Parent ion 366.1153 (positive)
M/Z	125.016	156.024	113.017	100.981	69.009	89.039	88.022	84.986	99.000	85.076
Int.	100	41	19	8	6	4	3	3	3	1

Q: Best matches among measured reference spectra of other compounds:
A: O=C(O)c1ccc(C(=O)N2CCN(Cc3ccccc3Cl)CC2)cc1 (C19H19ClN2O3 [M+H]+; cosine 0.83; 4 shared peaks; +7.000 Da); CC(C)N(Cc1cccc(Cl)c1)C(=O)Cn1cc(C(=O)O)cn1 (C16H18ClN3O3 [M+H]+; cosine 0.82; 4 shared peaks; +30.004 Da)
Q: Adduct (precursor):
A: [M+H]+
Q: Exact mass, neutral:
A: 365.1077
Q: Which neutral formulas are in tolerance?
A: C16H20ClN5OS (+0.9 ppm), C15H24ClNO5S (+4.5 ppm), C11H26ClFN3O3PS (-6.8 ppm); 104 CHNOPSFCl formulas within 10 ppm
Q: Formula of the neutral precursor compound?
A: C16H20ClN5OS
Q: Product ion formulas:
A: 156.024 C5H6N3OS+, 125.016 C7H6Cl+, 113.017 C4H5N2S+
Q: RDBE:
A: 9
Q: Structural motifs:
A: tertiary amine, urea, benzene ring, piperazine, aryl chloride
Q: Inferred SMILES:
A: CCc1nnc(NC(=O)N2CCN(Cc3ccc(Cl)cc3)CC2)s1
Q: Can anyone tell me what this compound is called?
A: 4-[(4-chlorophenyl)methyl]-N-(5-ethyl-1,3,4-thiadiazol-2-yl)piperazine-1-carboxamide
Q: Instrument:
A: Bruker timsTOF Pro 2
Q: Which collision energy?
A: 60 eV
Q: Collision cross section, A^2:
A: 194.6
